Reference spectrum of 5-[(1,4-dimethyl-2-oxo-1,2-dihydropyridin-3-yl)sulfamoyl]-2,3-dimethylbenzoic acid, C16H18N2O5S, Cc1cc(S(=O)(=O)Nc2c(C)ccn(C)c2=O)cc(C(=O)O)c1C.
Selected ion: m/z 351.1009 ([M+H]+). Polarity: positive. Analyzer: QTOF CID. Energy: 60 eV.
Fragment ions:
ABUNDANT: 138.079; 109.077; 95.061
LESS ABUNDANT: 123.055; 68.050; 137.072
LOW ABUNDANCE: 93.045; 82.065; 81.057; 146.072; 80.049; 83.073; 94.053; 93.058; 94.065
Ion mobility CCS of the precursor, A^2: 173.8
